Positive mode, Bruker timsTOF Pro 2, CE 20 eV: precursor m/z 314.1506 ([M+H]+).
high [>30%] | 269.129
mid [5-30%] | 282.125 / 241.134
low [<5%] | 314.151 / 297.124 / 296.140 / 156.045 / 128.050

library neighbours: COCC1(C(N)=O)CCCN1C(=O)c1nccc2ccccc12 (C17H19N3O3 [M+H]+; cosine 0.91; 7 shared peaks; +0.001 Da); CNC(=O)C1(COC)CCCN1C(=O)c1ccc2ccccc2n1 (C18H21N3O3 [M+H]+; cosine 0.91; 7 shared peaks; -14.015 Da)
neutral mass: 313.1426
candidate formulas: C14H20FN3O4 (-1.5 ppm), C17H19N3O3 (+2.2 ppm), C9H23N5O5S (+4.3 ppm), C12H28ClN3S2 (+6.4 ppm), C10H24FN5OS2 (+8.6 ppm); 35 CHNOPSFCl formulas within 10 ppm
formula: C17H19N3O3
precursor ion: C17H20N3O3+
groups: amide, methoxy, benzene ring, pyridine, pyrrolidine
name: 2-(methoxymethyl)-1-(quinoline-2-carbonyl)pyrrolidine-2-carboxamide
smiles: COCC1(C(N)=O)CCCN1C(=O)c1ccc2ccccc2n1
